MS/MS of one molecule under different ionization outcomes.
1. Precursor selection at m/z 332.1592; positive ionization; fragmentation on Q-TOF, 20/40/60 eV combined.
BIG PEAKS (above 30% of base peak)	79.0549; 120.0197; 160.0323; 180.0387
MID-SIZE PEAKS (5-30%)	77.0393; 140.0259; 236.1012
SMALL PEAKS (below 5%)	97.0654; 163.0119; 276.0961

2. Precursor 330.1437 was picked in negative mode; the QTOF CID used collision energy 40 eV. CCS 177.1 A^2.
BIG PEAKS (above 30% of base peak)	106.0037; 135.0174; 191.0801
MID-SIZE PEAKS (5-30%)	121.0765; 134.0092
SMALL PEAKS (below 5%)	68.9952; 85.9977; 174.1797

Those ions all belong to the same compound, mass 331.1519 from 332.1592 as [M+H]+, 331.1510 from 330.1437 as [M-H]-.
1. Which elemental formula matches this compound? C15H20F3N3O2
2. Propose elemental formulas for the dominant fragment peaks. from the [M+H]+ precursor, 276.0961 C11H13F3N3O2+, 236.1012 C9H13F3N3O+, 180.0387 C5H5F3N3O+, 160.0323 C5H4F2N3O+, 97.0654 C6H9O+
3. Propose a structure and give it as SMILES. FC(F)(F)c1c(C(=O)NC2C=CC(CO)C2)cnn1C(C)(C)C
4. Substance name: 1-tert-butyl-N-[(1S,4R)-4-(hydroxymethyl)cyclopent-2-en-1-yl]-5-(trifluoromethyl)-1H-pyrazole-4-carboxamide
